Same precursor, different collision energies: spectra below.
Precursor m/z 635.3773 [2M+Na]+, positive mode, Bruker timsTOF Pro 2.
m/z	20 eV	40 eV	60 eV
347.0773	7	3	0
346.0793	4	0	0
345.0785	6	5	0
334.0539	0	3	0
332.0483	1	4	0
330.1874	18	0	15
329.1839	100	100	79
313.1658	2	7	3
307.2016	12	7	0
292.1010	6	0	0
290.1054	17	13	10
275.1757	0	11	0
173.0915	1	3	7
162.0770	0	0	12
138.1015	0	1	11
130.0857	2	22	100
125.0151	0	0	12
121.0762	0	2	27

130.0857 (C6H12NO2+) becomes the base peak at high energy, while 329.1839 (C17H26N2NaO3+) holds that role at low energy.
1. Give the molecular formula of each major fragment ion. 329.1839 C17H26N2NaO3+; 275.1757 C16H23N2O2+; 130.0857 C6H12NO2+; 121.0762 C7H9N2+
2. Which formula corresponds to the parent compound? C17H26N2O3
3. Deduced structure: COCc1ccccc1CNC(=O)N1CC(C)OC(C)(C)C1
